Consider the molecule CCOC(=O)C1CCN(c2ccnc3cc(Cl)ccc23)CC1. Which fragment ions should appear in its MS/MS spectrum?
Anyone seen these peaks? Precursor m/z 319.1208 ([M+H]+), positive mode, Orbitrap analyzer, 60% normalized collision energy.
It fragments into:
164.026 15
179.037 7
191.037 9
205.053 3
245.084 3
247.100 2
291.089 100
319.121 2
